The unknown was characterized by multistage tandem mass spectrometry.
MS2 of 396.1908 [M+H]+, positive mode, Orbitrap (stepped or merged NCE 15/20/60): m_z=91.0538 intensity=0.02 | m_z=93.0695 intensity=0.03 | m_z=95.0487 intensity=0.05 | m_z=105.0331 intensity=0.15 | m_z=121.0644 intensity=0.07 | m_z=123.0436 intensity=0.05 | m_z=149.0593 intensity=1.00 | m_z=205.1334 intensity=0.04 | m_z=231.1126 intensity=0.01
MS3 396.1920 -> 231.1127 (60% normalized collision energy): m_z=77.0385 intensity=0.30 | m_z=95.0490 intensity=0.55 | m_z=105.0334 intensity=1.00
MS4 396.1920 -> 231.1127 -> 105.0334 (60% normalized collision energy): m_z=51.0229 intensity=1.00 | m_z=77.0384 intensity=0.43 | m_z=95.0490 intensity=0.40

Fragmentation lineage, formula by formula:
C22H26N3O4+ -(C9H11NO2)-> C13H15N2O2+ -(C6H10N2O)-> C7H5O+
FORMULA: C22H25N3O4
SMILES: O=C(NCc1ccc2c(c1)OCCO2)NC1CCN(C(=O)c2ccccc2)CC1
